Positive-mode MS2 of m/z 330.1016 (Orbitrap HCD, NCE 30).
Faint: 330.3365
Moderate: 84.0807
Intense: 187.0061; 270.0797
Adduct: [M+H]+
Formula: C14H19NO6S
Fragments: 270.0797 C12H16NO4S+, 187.0061 C7H7O4S+, 84.0807 C5H10N+
Diagnostic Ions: 84.0807 = tetrahydropyridinium (piperidine type)
Groups: carboxylic acid; amide; sulfone; piperidine; furan
Smiles: CS(=O)(=O)c1cc(C(=O)N2CCCCC2CC(=O)O)oc1C
